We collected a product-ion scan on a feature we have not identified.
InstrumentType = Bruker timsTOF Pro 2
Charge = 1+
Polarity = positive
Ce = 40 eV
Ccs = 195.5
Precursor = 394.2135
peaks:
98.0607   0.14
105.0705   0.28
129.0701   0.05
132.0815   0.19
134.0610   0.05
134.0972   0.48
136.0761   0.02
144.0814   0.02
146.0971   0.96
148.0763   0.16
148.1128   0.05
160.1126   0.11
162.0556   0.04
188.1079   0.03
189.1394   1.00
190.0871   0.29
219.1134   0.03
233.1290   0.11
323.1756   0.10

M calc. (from [M+H]+): 394.2135 - 1.0073 = 393.2062 Da
Searched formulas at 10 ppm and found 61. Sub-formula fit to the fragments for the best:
C20H28FN3O4 -0.4 ppm, 98%
C23H27N3O3 +2.5 ppm, 100%
C18H28ClN7O +4.7 ppm, 100%
C17H28N7O2P +5.1 ppm, 100%
Result: C23H27N3O3 (+2.5 ppm, RDBE 12). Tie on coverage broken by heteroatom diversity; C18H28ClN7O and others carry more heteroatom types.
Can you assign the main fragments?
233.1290 C13H17N2O2+, loss of C10H11NO
190.0871 C11H12NO2+, loss of C12H16N2O
189.1394 C12H17N2+, loss of C11H11NO3
148.0763 C9H10NO+, loss of C14H18N2O2
146.0971 C10H12N+, loss of C13H16N2O3
134.0972 C9H12N+, loss of C14H16N2O3
132.0815 C9H10N+, loss of C14H18N2O3
105.0705 C8H9+, loss of C15H19N3O3
98.0607 C5H8NO+, loss of C18H20N2O2
For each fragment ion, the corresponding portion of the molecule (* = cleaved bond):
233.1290 *CCN(*)CCC(=O)N1CCOc2ccccc21
190.0871 *CCC(=O)N1CCOc2ccccc21
148.0763 *NC(=O)C(*)Cc1ccccc1
105.0705 *C(*)Cc1ccccc1
Formula C23H27N3O3 - structure c12ccccc1N(C(=O)CCN1CCCNC(=O)C1Cc1ccccc1)CCO2.
